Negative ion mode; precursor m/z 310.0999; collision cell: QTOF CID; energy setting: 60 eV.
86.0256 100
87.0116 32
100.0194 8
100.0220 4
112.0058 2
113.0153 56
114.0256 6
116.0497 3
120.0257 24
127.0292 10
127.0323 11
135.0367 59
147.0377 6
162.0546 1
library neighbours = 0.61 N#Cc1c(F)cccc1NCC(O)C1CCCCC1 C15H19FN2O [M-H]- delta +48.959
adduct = [M-H]-
formula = C17H14FN3O2
smiles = N#Cc1c(F)cccc1NCc1cccc(N2CCOC2=O)c1
